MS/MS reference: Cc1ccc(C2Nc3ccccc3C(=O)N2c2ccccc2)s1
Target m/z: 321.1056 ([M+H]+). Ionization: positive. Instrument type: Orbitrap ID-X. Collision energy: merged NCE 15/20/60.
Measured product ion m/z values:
| Product m/z | abundance | assignment |
| ---: | ---: | ---: |
| 77.0383 | 3 | C6H5+ |
| 95.0488 | 6 |  |
| 105.0333 | 3 | C7H5O+ |
| 120.0442 | 4 | C7H6NO+ |
| 125.0053 | 3 |  |
| 129.0697 | 2 |  |
| 130.0286 | 56 | C8H4NO+ |
| 167.0729 | 3 | C12H9N+ |
| 200.0529 | 7 | C12H10NS+ |
| 228.0479 | 100 | C13H10NOS+ |
| 321.1055 | 13 | C19H17N2OS+ |
